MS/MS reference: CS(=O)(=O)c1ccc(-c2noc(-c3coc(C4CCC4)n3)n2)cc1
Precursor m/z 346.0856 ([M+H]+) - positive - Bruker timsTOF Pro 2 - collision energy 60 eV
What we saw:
67.054	5
77.038	10	C6H5+
78.034	7	C5H4N+
80.050	8	C5H6N+
93.058	41	C6H7N+
94.029	25	C5H4NO+
94.065	35	C6H8N+
120.043	14	C7H6NO+
122.024	64
122.061	87	C7H8NO+
145.039	5	C8H5N2O+
150.055	100
